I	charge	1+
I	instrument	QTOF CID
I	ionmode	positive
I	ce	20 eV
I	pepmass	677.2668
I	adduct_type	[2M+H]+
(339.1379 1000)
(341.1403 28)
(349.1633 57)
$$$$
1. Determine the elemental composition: C16H22N2O4S
